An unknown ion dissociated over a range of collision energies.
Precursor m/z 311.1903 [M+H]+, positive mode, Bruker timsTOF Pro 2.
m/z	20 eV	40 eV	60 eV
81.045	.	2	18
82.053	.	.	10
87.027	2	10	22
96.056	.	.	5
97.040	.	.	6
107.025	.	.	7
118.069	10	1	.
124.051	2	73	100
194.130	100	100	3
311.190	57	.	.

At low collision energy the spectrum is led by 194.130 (C10H16N3O+); at high energy, 124.051 (C5H6N3O+) takes over.
{"formula": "C15H26N4OS", "smiles": "Cc1c(NC(=O)N(C)C2CCSC2)cnn1CCC(C)C"}
